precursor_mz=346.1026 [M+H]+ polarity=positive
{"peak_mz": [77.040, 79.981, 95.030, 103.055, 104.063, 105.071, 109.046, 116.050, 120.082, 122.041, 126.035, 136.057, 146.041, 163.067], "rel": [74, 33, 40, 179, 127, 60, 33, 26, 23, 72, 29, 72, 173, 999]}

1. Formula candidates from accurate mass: C17H16FN3O2S (+1.7 ppm), C10H21Cl2N5O4 (-5.0 ppm), C14H20FN3O2S2 (-8.0 ppm); 82 CHNOPSFCl formulas within 10 ppm
2. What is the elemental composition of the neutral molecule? C17H16FN3O2S
3. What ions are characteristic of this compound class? 109.046 = fluorobenzyl
4. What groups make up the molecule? sulfonamide; benzene ring; pyridine; aryl fluoride
5. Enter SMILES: CC(Nc1ccnc2cc(F)ccc12)c1cccc(S(N)(=O)=O)c1
6. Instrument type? Bruker timsTOF Pro 2
7. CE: 60 eV
8. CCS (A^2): 181.5
